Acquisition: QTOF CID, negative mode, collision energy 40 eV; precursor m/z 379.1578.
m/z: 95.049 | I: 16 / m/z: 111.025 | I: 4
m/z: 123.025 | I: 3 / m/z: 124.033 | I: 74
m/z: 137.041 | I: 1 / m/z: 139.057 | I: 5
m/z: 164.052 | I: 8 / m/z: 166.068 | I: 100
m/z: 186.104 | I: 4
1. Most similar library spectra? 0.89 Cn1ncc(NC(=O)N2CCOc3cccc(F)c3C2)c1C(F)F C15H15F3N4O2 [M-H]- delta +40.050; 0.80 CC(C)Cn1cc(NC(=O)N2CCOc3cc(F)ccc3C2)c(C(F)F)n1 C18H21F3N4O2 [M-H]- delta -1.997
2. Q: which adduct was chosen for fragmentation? [M-H]-
3. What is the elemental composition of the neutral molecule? C21H21FN4O2
4. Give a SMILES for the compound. Cc1cc(NC(=O)N2CCOc3ccc(F)cc3C2)nn1Cc1ccccc1
5. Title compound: N-(1-benzyl-5-methyl-1H-pyrazol-3-yl)-7-fluoro-2,3,4,5-tetrahydro-1,4-benzoxazepine-4-carboxamide
